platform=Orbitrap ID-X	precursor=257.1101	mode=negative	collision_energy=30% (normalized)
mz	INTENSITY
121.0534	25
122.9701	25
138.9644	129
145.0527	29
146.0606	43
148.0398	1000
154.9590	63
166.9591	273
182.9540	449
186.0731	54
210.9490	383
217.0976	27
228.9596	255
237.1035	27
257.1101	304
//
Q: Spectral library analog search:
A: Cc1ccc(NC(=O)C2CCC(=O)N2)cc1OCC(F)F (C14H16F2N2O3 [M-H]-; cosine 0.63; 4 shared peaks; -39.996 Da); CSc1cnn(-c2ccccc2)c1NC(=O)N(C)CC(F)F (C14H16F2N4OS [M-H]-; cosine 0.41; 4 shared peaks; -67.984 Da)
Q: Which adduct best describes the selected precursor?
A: [M-H]-
Q: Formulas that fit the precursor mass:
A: C15H15FN2O (+2.1 ppm), C12H16F2N2O2 (-2.4 ppm), C13H20FO2P (-4.3 ppm); 6 CHNOPSFCl formulas within 5 ppm
Q: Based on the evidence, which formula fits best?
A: C12H16F2N2O2
